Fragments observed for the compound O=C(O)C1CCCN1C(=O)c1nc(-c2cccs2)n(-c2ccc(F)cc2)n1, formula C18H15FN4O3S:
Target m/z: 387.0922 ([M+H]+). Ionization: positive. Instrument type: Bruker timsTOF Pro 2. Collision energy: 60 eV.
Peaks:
m/z|I(rel)
272.030|26.1
163.031|3.8
135.036|100.0
135.002|12.1
123.036|9.7
108.025|4.4
107.030|2.5
95.030|40.0
83.030|31.9
75.024|2.3
